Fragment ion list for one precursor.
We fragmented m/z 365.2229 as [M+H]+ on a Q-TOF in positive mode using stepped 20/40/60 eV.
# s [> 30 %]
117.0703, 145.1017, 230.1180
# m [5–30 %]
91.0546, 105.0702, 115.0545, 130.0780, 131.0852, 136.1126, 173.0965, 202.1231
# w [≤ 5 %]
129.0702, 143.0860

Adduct [M+H]+ -> M = 365.2229 - 1.0073 = 364.2156 Da
Within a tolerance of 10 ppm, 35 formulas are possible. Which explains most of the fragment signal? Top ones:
C23H28N2O2 +1.5 ppm, 98%
C20H29FN2O3 -1.6 ppm, 98%
C16H25FN8O +5.7 ppm, 83%
C20H32N2O2S -7.8 ppm, 98%
C19H24N8 +8.9 ppm, 75%
Parsimony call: C23H28N2O2 (+1.5 ppm, RDBE 11) beats C20H29FN2O3, which covers the fragments equally but needs more heteroatom kinds.
Fragment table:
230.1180 C14H16NO2+, loss of C9H13N
202.1231 C13H16NO+, loss of C10H13NO
173.0965 C12H13O+, loss of C11H16N2O
145.1017 C11H13+, loss of C12H16N2O2
136.1126 C9H14N+, loss of C14H15NO2
130.0780 C10H10+, loss of C13H19N2O2
117.0703 C9H9+, loss of C14H20N2O2
115.0545 C9H7+, loss of C14H22N2O2
105.0702 C8H9+, loss of C15H20N2O2
Substructure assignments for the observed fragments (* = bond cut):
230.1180 *C(=O)CNC(=O)C1(c2cccc(C)c2)CCC1
202.1231 *CNC(=O)C1(c2cccc(C)c2)CCC1
173.0965 *C(=O)C1(c2cccc(C)c2)CCC1
145.1017 *C1(c2cccc(C)c2)CCC1
Note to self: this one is Cc1cccc(C2(C(=O)NCC(=O)Nc3c(C)cc(C)cc3C)CCC2)c1, C23H28N2O2.
